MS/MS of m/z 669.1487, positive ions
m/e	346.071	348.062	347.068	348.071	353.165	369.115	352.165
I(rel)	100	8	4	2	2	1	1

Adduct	[2M+Na]+
Neutral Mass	323.0803
Formula	C13H16F3NO3S
Instrument	Bruker timsTOF Pro 2
Collision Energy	stepped 20/40/60 eV
Ccs	249.1
